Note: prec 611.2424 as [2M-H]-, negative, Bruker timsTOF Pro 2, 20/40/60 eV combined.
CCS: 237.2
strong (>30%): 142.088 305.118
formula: C12H22N2O5S
fragments: 142.088 C7H12NO2-
rdbe: 3
smiles: CC1CN(C(=O)NCC(C)S(C)(=O)=O)CCC1C(=O)O
